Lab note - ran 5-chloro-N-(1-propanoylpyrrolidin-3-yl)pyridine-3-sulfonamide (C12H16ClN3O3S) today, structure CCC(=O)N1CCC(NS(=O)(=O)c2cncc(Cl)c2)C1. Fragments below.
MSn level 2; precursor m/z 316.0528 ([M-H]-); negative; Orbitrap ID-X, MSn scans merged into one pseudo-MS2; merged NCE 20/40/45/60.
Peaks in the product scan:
Mz 63.962 Int 9 O2S-, Mz 64.970 Int 11 HO2S-, Mz 77.965 Int 5 NO2S-, Mz 86.061 Int 7 C4H8NO-, Mz 111.996 Int 12 C5H3ClN-, Mz 127.007 Int 14, Mz 127.991 Int 2, Mz 139.087 Int 6 C7H11N2O-, Mz 141.103 Int 2 C7H13N2O-, Mz 168.033 Int 4, Mz 175.958 Int 7 C5H3ClNO2S-, Mz 190.969 Int 25 C5H4ClN2O2S-, Mz 196.065 Int 13, Mz 260.026 Int 5 C9H11ClN3O2S-, Mz 316.053 Int 100 C12H15ClN3O3S-
